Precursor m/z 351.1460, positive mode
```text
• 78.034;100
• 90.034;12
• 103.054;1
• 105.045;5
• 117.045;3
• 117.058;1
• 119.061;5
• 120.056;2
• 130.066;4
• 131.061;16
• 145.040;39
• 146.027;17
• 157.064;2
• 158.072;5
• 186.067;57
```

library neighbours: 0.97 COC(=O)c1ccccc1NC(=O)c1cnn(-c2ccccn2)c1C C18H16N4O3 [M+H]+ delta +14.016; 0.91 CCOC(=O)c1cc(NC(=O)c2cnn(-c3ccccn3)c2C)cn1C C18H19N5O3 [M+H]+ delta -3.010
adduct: [M+H]+
formula: C19H18N4O3
precursor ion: C19H19N4O3+
fragments: 186.067 C10H8N3O+; 90.034 C6H4N+; 78.034 C5H4N+
groups: ester, amide, benzene ring, pyridine, pyrazole
smiles: c1(-n2ncc(C(=O)Nc3ccccc3C(=O)OCC)c2C)ccccn1
name: ethyl 2-[5-methyl-1-(pyridin-2-yl)-1H-pyrazole-4-amido]benzoate
instrument: Bruker timsTOF Pro 2
collision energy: 60 eV
ccs: 187.0
